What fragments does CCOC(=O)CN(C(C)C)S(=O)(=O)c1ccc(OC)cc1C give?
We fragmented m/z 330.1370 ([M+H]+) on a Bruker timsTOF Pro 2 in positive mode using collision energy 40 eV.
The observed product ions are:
77.0391 [104] = C6H5+
91.0547 [260] = C7H7+
106.0419 [34] = C7H6O+
109.9911 [22]
121.0656 [999] = C8H9O+
137.0604 [161]
185.0272 [65] = C8H9O3S+
CCS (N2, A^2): 168.4
